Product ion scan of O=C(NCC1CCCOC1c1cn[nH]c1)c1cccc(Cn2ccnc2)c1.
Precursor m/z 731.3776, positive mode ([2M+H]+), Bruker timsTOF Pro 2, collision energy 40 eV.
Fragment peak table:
strong (>30%): 366.193 [C20H24N5O2+]
medium (5-30%): 202.098 [C11H12N3O+] 214.098 [C12H12N3O+] 298.154 [C17H20N3O2+]
CCS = 262.8
